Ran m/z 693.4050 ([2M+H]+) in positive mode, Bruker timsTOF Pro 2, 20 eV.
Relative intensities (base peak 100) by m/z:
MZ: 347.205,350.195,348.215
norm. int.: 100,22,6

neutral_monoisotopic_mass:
346.1980
Provide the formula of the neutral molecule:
C16H25F3N4O
Major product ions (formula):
347.205 C16H26F3N4O+
